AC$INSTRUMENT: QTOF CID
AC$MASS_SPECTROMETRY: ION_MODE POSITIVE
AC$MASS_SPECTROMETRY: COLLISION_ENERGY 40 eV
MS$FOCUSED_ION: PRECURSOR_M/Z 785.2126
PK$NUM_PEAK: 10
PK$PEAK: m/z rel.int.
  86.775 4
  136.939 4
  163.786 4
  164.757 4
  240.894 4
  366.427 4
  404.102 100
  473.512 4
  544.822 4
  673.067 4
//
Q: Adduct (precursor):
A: [2M+Na]+
Q: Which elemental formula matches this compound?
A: C17H21Cl2N5O
Q: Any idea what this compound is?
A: 2-(4-{4-[(2,5-dichlorophenyl)methyl]piperidine-1-carbonyl}-1H-1,2,3-triazol-1-yl)ethan-1-amine
Q: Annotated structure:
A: NCCn1cc(C(=O)N2CCC(Cc3cc(Cl)ccc3Cl)CC2)nn1
